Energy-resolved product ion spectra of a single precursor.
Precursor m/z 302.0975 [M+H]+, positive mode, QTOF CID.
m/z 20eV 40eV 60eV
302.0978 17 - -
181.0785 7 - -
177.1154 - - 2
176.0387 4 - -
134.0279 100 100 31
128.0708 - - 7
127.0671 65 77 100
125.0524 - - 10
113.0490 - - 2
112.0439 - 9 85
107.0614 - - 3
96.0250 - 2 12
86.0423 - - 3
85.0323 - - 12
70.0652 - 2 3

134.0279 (C4H8NO2S+) is most intense at low collision energy but is overtaken by 127.0671 (C6H8FN2+) at high collision energy.
- Annotate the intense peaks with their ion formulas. 134.0279 C4H8NO2S+; 127.0671 C6H8FN2+; 96.0250 C5H3FN+
- Give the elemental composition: C12H16FN3O3S
- Tentative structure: CN(C(=O)CCN1CCCS1(=O)=O)c1ncccc1F
